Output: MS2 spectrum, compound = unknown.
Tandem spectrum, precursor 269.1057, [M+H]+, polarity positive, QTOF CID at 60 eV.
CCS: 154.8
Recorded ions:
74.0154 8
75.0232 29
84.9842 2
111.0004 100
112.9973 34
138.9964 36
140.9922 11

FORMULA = C13H17ClN2O2
SMILES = CC(N)C1CN(C(=O)c2ccccc2Cl)CCO1
NAME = 1-[4-(2-chlorobenzoyl)morpholin-2-yl]ethan-1-amine
